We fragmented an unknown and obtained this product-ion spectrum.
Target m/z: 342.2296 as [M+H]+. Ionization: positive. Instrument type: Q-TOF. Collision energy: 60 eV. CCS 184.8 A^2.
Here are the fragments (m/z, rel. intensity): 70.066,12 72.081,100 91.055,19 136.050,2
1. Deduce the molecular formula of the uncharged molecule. C19H27N5O
2. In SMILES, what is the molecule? CN(C)CCn1ccc(NC(=O)NCC2CC(c3ccccc3)C2)n1
